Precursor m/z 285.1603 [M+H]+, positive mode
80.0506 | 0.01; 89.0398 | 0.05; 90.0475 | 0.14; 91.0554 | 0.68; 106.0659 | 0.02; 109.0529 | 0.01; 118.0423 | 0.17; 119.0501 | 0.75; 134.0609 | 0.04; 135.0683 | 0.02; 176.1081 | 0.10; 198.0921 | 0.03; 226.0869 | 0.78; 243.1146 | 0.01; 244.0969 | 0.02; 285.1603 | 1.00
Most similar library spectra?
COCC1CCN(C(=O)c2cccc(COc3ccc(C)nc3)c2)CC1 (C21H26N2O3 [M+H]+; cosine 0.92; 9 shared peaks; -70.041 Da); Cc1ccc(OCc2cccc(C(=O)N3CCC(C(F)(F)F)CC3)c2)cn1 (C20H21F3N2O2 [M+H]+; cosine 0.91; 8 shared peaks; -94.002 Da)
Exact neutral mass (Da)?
284.1525
Formula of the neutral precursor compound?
C17H20N2O2
What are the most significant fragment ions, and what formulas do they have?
226.0869 C14H12NO2+, 176.1081 C11H14NO+, 134.0609 C8H8NO+, 119.0501 C8H7O+, 118.0423 C8H6O+, 91.0554 C7H7+, 90.0475 C7H6+, 89.0398 C7H5+
SMILES:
C(=O)(NC(C)C)c1cccc(COc2ccc(C)nc2)c1
Which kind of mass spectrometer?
Bruker timsTOF Pro 2
Energy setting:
20/40/60 eV combined
CCS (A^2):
167.7
